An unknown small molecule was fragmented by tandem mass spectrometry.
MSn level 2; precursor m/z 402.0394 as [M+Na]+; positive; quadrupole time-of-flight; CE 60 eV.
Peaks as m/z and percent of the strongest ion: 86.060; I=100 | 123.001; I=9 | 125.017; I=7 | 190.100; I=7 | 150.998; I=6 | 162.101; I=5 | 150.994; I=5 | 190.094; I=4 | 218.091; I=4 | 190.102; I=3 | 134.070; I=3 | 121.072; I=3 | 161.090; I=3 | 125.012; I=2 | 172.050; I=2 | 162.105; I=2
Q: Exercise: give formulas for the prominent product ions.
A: 150.994 C8H4ClO+, 123.001 C7H4Cl+, 86.060 C4H8NO+
Q: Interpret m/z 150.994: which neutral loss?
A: C9H11ClN3NaO2
Q: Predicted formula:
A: C17H15Cl2N3O3
Q: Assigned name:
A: 4-[2-(2,3-dichlorophenoxy)propanoyl]-8-methyl-1H,2H,3H,4H-pyrido[2,3-b]pyrazin-2-one
Q: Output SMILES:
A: Cc1ccnc2c1NC(=O)CN2C(=O)C(C)Oc1cccc(Cl)c1Cl
